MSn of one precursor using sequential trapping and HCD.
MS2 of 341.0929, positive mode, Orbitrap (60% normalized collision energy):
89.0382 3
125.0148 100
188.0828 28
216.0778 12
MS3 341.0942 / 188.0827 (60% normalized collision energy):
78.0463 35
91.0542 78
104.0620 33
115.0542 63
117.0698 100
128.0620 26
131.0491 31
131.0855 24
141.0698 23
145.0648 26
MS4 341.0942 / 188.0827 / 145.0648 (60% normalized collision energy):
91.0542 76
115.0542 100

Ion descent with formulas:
C20H18ClO3+, minus C8H6ClO gives C12H12O2+, minus C2H3O gives C10H9O+
Ion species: [M+H]+
Proposed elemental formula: C20H17ClO3
Canonical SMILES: O=c1oc2cc(OCc3ccccc3Cl)ccc2c2c1CCCC2
State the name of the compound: 3-[(2-chlorobenzyl)oxy]-7,8,9,10-tetrahydro-6H-benzo[c]chromen-6-one
